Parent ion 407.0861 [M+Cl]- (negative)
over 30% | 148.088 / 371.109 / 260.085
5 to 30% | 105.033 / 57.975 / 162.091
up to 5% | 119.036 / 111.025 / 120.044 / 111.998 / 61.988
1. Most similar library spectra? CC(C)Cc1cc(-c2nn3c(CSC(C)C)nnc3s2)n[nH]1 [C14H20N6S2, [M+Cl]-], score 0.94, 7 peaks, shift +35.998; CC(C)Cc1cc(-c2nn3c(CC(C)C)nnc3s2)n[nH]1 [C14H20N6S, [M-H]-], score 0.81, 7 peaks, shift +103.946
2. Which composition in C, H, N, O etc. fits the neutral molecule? C17H17FN6OS
3. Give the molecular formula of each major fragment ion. 371.109 C17H16FN6OS-, 111.025 C6H4FO-
4. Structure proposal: CC(C)Cc1cc(-c2nn3c(COc4ccc(F)cc4)nnc3s2)n[nH]1
5. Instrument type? Orbitrap ID-X, MSn scans merged into one pseudo-MS2
6. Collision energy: NCE 15/20/40/60 merged
